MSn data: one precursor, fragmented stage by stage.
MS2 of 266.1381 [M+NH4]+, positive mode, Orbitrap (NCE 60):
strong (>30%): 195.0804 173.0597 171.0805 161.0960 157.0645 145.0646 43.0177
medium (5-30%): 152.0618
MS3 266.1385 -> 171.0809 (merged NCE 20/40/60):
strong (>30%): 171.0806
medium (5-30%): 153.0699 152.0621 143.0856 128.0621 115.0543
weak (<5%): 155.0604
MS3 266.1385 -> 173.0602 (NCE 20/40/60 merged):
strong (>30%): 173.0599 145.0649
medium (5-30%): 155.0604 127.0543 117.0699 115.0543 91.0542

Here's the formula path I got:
C14H20NO4+ -(C2H9NO3)-> C12H11O+
C14H20NO4+ -(C3H11NO2)-> C11H9O2+
- Elemental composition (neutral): C14H16O4
- Best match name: 3-(4-Oxopentyl)-8-hydroxy-3,4-dihydro-1H-2-benzopyran-1-one
- Structural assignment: CC(=O)CCCC1Cc2cccc(O)c2C(=O)O1
